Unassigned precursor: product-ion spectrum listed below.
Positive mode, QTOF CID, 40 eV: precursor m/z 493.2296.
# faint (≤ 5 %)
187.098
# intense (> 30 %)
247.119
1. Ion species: [2M+H]+
2. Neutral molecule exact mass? 246.1117
3. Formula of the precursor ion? C24H29N8O4+
4. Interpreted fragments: 247.119 C12H15N4O2+
5. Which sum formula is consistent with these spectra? C12H14N4O2
6. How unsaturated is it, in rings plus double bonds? 8
7. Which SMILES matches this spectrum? COC(=O)C1CCn2c(nnc2-c2ccc[nH]2)C1
8. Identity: methyl 3-(1H-pyrrol-2-yl)-5H,6H,7H,8H-[1,2,4]triazolo[4,3-a]pyridine-7-carboxylate
